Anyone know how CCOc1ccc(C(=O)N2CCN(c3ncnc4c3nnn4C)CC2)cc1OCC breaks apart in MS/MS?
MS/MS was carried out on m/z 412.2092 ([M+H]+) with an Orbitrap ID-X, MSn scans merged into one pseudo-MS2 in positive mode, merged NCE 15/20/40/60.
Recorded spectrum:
abundant [above 30% of base peak]: [137.0232	165.0545	193.0858	81.0334	137.0344]
less abundant [5-30%]: [53.0385	55.0178	412.2092]
